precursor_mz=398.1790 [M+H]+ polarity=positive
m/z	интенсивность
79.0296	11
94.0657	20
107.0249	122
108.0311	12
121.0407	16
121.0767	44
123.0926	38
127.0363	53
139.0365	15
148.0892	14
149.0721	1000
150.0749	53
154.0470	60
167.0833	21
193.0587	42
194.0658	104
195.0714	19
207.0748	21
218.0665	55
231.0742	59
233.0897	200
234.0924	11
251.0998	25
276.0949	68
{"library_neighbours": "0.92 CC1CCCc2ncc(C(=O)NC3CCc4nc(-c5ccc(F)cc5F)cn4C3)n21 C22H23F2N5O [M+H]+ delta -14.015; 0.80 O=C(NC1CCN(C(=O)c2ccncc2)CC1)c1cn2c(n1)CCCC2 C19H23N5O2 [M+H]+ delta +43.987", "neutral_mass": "397.1714", "formula": "C21H21F2N5O", "fragments": "233.0897 C13H11F2N2+, 149.0721 C8H9N2O+, 107.0249 C5H3N2O+", "smiles": "O=C(NC1CCc2nc(-c3ccc(F)cc3F)cn2C1)c1cn2c(n1)CCCC2", "instrument": "Bruker timsTOF Pro 2", "collision_energy": "60 eV", "ccs": "200.9"}
